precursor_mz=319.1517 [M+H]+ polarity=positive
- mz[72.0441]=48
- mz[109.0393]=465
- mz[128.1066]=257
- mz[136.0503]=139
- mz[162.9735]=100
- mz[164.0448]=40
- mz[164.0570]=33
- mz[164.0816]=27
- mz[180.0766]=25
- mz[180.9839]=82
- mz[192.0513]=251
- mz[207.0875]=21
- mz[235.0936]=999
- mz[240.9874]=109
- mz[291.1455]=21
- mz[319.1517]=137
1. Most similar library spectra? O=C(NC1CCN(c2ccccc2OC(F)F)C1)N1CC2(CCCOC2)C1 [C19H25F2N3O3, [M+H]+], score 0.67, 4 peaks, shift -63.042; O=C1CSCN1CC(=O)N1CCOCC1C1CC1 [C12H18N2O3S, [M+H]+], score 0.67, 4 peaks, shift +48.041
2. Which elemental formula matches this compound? C14H18N6O3
3. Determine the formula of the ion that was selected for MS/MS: C14H19N6O3+
4. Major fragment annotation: 235.0936 C9H11N6O2+; 192.0513 C7H6N5O2+; 164.0570 C6H6N5O+; 128.1066 C7H14NO+; 72.0441 C3H6NO+
5. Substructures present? amide; morpholine; pyrazole
6. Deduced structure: Cn1ncc2c(=O)n(CC(=O)N3CCOCC3C3CC3)nnc21
7. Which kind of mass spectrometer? Orbitrap ID-X
8. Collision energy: 15% (normalized)
